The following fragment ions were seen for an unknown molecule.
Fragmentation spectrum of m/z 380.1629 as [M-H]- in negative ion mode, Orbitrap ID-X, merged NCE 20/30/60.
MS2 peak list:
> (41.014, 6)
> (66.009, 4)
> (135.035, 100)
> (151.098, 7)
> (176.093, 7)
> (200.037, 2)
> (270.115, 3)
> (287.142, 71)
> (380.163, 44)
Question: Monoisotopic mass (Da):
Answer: 381.1713
Question: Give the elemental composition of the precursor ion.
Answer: C19H19FN7O-
Question: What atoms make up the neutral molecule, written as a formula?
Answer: C19H20FN7O
Question: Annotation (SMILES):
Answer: Fc1ccc(Nc2nc(NN=Cc3ccco3)nc(N3CCCCC3)n2)cc1
